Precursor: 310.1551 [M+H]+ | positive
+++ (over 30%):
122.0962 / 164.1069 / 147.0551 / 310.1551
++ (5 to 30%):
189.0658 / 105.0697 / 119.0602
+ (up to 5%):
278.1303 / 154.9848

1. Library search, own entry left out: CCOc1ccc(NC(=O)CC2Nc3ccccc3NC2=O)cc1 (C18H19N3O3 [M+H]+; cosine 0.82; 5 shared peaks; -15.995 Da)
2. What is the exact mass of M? 309.1477
3. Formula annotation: C18H19N3O2
4. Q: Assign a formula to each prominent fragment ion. 164.1069 C10H14NO+, 147.0551 C8H7N2O+, 122.0962 C8H12N+
5. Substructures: amide; lactam; aniline nitrogen; benzene ring
6. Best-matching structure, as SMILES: O=C(CC1Nc2ccccc2NC1=O)NCCc1ccccc1
7. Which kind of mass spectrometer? Orbitrap ID-X
8. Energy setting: NCE 15
